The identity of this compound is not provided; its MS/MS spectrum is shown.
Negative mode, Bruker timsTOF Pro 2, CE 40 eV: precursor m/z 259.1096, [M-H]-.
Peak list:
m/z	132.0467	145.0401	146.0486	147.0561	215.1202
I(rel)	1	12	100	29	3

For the [M-H]- case the neutral comes to 259.1096 + 1.0073 = 260.1169 Da.
Candidate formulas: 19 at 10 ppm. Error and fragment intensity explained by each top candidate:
C14H16N2O3 +3.0 ppm, 100%
C10H20F3O2P +6.1 ppm, 99%
C8H17N6O2P +7.0 ppm, 100%
C7H13FN8O2 +8.9 ppm, 98%
Equal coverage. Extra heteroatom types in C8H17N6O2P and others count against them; C14H16N2O3 stands (+3.0 ppm, RDBE 8).
Product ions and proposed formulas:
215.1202 C13H15N2O-, loss of carbon dioxide (CO2)
147.0561 C8H7N2O-, loss of C6H8O2
146.0486 C8H6N2O-, loss of C6H9O2
145.0401 C8H5N2O-, loss of C6H10O2
Conclusion: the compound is Cc1ccc2oc(N3CCCC(C(=O)O)C3)nc2c1, formula C14H16N2O3.
